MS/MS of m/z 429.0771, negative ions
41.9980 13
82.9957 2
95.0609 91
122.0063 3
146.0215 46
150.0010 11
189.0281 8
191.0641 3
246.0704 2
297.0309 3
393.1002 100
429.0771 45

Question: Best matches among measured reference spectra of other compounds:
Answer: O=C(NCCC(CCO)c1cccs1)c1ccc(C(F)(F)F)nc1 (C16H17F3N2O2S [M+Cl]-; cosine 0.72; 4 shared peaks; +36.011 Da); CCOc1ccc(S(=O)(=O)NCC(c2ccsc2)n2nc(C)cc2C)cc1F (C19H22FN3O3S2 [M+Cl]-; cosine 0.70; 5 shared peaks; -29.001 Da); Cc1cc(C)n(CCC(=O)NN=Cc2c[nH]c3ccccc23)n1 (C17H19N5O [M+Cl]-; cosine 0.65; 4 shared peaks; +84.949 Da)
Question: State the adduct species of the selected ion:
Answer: [M+Cl]-
Question: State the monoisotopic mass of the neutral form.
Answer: 394.1075
Question: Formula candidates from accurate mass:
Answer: C17H20Cl2N6O (+0.3 ppm), C18H17F3N4OS (+0.5 ppm), C13H20F5N2O4P (-1.0 ppm), C14H24FN4O2PS2 (+3.7 ppm), C19H18F3N2O2P (+4.8 ppm); 93 CHNOPSFCl formulas within 5 ppm
Question: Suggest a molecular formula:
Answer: C18H17F3N4OS
Question: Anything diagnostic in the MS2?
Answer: 41.9980 = cyanate
Question: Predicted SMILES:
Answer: Cc1cc(C)nn1C(CNC(=O)c1ccc(C(F)(F)F)nc1)c1ccsc1
Question: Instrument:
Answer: Orbitrap ID-X, MSn scans merged into one pseudo-MS2
Question: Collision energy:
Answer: NCE 15/20/40/60 merged
